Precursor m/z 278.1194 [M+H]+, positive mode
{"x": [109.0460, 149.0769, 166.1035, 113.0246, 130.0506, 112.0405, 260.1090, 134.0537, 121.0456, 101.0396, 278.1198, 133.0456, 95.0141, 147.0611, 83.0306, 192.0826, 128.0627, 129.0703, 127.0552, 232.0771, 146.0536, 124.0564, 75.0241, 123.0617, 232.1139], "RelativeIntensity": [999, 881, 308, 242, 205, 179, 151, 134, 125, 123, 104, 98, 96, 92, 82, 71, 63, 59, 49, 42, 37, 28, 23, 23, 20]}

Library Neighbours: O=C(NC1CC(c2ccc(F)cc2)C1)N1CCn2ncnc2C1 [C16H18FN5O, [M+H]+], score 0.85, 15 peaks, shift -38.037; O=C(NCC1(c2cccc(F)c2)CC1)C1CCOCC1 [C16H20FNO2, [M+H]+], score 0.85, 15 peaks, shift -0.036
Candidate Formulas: C10H19F4NOS (-0.8 ppm), C12H17F2NO4 (-1.6 ppm), C6H18F2N5O3P (+2.1 ppm), C15H16FNO3 (+2.5 ppm), C12H21Cl2N3 (+3.1 ppm); 22 CHNOPSFCl formulas within 10 ppm
Formula: C15H16FNO3
Precursor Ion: C15H17FNO3+
Diagnostic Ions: 109.0460 = fluorobenzyl
Smiles: O=C(O)C1(C(=O)NCC2(c3ccccc3F)CC2)CC1
Name: 1-({[1-(2-fluorophenyl)cyclopropyl]methyl}carbamoyl)cyclopropane-1-carboxylic acid
Instrument: Bruker timsTOF Pro 2
Collision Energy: stepped 20/40/60 eV
Ccs: 160.5
